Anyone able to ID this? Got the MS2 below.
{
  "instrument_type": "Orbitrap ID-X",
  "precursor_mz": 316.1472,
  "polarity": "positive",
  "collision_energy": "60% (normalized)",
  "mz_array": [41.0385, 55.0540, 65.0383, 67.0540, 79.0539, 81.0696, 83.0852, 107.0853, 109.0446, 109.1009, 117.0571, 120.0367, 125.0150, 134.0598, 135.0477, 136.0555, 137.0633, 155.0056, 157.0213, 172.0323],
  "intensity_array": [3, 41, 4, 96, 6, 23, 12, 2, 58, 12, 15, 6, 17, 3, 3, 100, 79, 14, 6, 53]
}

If [M+H]+ is correct, the neutral compound is 316.1472 - 1.0073 = 315.1399 Da.
Entry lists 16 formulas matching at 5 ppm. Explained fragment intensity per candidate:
C15H23FNO3P -0.1 ppm, 100%
C16H23ClFNO2 -0.7 ppm, 100%
C14H19F2N3O3 +1.5 ppm, 84%
Product-ion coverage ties C16H23ClFNO2 with C15H23FNO3P; formula assigned as C16H23ClFNO2 (-0.7 ppm, RDBE 5).
Product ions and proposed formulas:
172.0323 C8H8ClFN+, loss of C8H16O2
155.0056 C8H5ClF+, loss of C8H19NO2
137.0633 C8H8FN+, loss of C8H16ClO2
136.0555 C8H7FN+, loss of C8H17ClO2
125.0150 C7H6Cl+, loss of C9H18FNO2; chlorobenzyl
109.0446 C7H6F+, loss of C9H18ClNO2; fluorobenzyl
81.0696 C6H9+, loss of C10H15ClFNO2
67.0540 C5H7+, loss of C11H17ClFNO2
55.0540 C4H7+, loss of C12H17ClFNO2
Fragment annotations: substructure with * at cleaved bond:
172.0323 *NCC(*)c1ccc(F)cc1Cl
155.0056 *CC(*)c1ccc(F)cc1Cl
81.0696 *C1CCCCC1
67.0540 *CCCCC*
Annotation: C1(C(CO)NCC(O)c2ccc(F)cc2Cl)CCCCC1, C16H23ClFNO2
